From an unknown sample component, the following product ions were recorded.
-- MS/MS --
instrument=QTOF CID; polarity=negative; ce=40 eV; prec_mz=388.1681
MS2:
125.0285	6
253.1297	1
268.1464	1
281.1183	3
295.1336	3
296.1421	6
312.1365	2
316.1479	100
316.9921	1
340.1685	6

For [M-H]- the neutral molecule weighs 388.1681 + 1.0073 = 389.1754.
Accurate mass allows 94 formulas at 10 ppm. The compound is C20H24FN3O4 (+0.8 ppm, 10 rings plus double bonds).
The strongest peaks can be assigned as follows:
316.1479 C17H19FN3O2-, loss of C3H4O2
125.0285 C6H4FNO-, loss of C14H19N2O3
Fragment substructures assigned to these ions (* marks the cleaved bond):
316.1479 *Oc1ccc(NC(=O)c2cn(C)nc2C2CCCCC2)cc1F
125.0285 *Nc1ccc(O*)c(F)c1
This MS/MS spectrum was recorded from CC(Oc1ccc(NC(=O)c2cn(C)nc2C2CCCCC2)cc1F)C(=O)O, which has the formula C20H24FN3O4.
